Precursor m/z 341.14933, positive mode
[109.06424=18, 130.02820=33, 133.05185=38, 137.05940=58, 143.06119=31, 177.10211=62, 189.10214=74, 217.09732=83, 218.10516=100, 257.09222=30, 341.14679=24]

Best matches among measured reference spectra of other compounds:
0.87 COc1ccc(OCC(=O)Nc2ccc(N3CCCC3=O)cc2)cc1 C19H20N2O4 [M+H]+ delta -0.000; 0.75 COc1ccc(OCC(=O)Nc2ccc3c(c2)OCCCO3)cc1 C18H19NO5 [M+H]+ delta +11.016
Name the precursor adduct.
[M+H]+
Formulas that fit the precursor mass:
C17H22F2N2OS (-0.1 ppm), C19H20N2O4 (-0.7 ppm), C11H22ClFN6O3 (-1.6 ppm), C12H26ClN4O3P (-3.1 ppm), C19H23ClF2O (+4.4 ppm); 31 CHNOPSFCl formulas within 5 ppm
Which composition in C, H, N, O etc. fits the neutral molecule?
C19H20N2O4
What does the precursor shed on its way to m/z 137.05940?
C11H12N2O2
Write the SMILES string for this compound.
COc1cc(N)c(-c2ccc3cc(OC)c(OC)cc3n2)cc1OC
Compound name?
2-(6,7-dimethoxy-2-quinolinyl)-4,5-dimethoxyphenylamine
MS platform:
Orbitrap ID-X
Energy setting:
30% (normalized)
